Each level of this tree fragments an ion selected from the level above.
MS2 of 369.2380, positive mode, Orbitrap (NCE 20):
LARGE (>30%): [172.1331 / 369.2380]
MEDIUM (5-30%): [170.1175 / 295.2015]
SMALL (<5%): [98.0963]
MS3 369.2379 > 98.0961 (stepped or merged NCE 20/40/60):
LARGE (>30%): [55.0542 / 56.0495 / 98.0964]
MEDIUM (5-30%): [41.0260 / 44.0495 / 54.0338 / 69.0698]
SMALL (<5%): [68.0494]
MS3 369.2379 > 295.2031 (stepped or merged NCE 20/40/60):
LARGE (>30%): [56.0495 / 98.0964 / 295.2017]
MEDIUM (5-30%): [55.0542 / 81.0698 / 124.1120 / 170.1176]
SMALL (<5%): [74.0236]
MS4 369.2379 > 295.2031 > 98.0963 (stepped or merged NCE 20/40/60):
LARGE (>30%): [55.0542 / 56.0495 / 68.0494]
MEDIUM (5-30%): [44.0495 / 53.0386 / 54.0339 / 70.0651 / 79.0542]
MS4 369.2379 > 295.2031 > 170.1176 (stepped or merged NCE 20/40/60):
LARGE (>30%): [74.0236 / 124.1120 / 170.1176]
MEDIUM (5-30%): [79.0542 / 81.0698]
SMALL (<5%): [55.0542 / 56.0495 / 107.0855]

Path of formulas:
C19H33N2O5+ -(C13H21NO5)-> C6H12N+
C19H33N2O5+ -(C3H6O2)-> C16H27N2O3+ -(C10H15NO3)-> C6H12N+
C19H33N2O5+ -(C3H6O2)-> C16H27N2O3+ -(C7H11NO)-> C9H16NO2+
{"adduct": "[M+H]+", "formula": "C19H32N2O5", "class": "Carboxylic acids and derivatives / Amino acids, peptides, and analogues", "smiles": "CCCC(NC(C)C(=O)N1C(C(=O)O)CC2CCCCC21)C(=O)OCC", "name": "Perindopril"}
